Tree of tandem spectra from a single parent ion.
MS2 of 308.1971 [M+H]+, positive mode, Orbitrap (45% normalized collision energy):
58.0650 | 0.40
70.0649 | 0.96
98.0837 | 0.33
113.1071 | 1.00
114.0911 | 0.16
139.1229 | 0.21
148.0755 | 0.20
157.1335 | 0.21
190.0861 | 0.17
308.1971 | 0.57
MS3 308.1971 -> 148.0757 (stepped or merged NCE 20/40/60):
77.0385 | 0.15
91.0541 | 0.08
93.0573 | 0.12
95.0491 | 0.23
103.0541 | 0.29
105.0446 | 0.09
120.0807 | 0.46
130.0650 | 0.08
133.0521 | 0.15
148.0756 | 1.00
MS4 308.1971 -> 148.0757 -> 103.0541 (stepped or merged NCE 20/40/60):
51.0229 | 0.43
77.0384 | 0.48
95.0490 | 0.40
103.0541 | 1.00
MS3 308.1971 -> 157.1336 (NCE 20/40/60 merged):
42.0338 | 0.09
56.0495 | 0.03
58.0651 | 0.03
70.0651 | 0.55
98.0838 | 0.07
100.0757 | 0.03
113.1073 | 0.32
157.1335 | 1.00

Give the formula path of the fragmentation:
C16H26N3O3+ -(C7H16N2O2)-> C9H10NO+ -(CH3NO)-> C8H7+
C16H26N3O3+ -(C8H9NO2)-> C8H17N2O+
Q: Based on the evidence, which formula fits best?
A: C16H25N3O3
Q: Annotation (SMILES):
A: CC(=O)Nc1ccc(OCC(O)CN2CCN(C)CC2)cc1
